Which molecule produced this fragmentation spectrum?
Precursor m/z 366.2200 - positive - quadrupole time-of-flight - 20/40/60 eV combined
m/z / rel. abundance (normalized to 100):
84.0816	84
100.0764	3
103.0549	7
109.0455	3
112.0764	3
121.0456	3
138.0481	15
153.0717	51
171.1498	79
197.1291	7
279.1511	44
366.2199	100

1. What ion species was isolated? [M+H]+
2. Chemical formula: C19H28FN3O3
3. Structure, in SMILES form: COc1ccc(CCNC(=O)N2CCCC2CN2CCOCC2)cc1F
